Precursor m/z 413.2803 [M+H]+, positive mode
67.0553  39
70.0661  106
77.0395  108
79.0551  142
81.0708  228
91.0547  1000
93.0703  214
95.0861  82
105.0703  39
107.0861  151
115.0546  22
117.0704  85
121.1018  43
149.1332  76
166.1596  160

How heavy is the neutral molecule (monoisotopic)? 412.2726. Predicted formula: C25H36N2O3. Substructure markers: 91.0547 = benzyl/tropylium, 77.0395 = phenyl, 70.0661 = pyrrolinium (proline/pyrrolidine immonium). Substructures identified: amide, alcohol, benzene ring, pyrrolidine. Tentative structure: CC1CCC(O)C(C2CCCN2C(=O)C(=O)NC2CCCC(c3ccccc3)C2)C1. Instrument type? Bruker timsTOF Pro 2. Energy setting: 60 eV. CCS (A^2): 212.4.
